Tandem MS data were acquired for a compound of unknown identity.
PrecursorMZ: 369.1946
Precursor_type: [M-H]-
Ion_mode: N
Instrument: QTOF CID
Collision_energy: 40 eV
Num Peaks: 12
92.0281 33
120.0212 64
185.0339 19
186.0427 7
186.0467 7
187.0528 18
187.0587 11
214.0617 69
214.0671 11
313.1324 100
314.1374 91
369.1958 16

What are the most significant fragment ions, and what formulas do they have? 314.1374 C16H18N4O3-, 313.1324 C16H17N4O3-, 214.0617 C11H8N3O2-. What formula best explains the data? C20H26N4O3. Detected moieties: amide; tertiary amine; benzene ring; morpholine; pyrazole. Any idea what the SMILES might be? c1nn(CCN2CCOCC2)cc1NC(=O)c1ccc(OCC2CC2)cc1. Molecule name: 4-(cyclopropylmethoxy)-N-{1-[2-(morpholin-4-yl)ethyl]-1H-pyrazol-4-yl}benzamide.
